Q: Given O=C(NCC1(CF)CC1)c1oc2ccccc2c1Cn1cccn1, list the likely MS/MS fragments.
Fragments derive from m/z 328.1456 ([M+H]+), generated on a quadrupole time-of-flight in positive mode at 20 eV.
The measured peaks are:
# s (30-100%)
260.1085 [C15H15FNO2+] 328.1462 [C18H19FN3O2+]
# m (5-30%)
174.0561 [C10H8NO2+] 225.0665 [C13H9N2O2+] 240.1025 [C15H14NO2+] 308.1400 [C18H18N3O2+]
# w (0-5%)
197.0971
Collision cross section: 176.8
